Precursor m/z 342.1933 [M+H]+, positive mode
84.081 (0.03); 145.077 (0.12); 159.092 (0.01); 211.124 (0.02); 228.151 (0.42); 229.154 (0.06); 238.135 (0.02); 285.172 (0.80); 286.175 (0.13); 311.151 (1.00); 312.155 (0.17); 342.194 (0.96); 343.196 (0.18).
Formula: C18H23N5O2
Precursor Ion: C18H24N5O2+
Fragments: 311.151 C17H19N4O2+; 285.172 C16H21N4O+; 228.151 C14H18N3+; 145.077 C9H9N2+; 84.081 C5H10N+
Groups: amide, urea, benzene ring, piperidine, imidazole
Smiles: CNC(=O)NCC(=O)N1CCCCC1c1nc(-c2ccccc2)c[nH]1
Instrument: Bruker timsTOF Pro 2
Collision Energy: 20 eV
Ccs: 182.1
